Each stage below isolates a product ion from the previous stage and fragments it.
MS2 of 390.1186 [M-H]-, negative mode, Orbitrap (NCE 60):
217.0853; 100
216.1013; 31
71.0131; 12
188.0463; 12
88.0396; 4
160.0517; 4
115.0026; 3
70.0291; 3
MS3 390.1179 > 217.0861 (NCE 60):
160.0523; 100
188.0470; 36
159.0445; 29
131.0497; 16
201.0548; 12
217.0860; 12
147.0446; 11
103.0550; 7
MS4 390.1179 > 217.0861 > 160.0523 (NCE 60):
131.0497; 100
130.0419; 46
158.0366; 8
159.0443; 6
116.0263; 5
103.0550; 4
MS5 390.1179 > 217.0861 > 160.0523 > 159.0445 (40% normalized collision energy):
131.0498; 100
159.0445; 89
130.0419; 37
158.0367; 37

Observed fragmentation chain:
C19H20NO8- -(C6H7NO5)-> C13H13O3- -(C3H5O)-> C10H8O2- -(H)-> C10H7O2-
FORMULA: C19H21NO8
SMILES: CCCc1cc(=O)oc2c(C)c(OCC(=O)NC(CC(=O)O)C(=O)O)ccc12
NAME: EiM07-16913
